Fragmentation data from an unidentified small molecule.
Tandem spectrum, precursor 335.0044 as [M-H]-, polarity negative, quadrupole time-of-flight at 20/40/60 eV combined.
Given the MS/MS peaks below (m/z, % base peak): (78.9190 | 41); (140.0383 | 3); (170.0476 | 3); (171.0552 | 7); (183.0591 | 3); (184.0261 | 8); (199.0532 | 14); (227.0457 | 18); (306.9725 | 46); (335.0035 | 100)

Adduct [M-H]- -> M = 335.0044 + 1.0073 = 336.0117 Da
The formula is C14H13BrN2O3 (+2.1 ppm, RDBE 9).
Fragment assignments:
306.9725 C12H8BrN2O3-, loss of ethylene (C2H4)
227.0457 C12H7N2O3-, loss of C2H5Br
78.9190 Br-, loss of C14H12N2O3; bromide
Candidate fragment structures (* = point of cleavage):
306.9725 *Oc1cc(-c2c[nH]cc2C(=O)NC)cc(Br)c1O*
Verdict: 4-(8-bromo-2,3-dihydro-1,4-benzodioxin-6-yl)-N-methyl-1H-pyrrole-3-carboxamide, formula C14H13BrN2O3, SMILES CNC(=O)c1c[nH]cc1-c1cc(Br)c2c(c1)OCCO2.
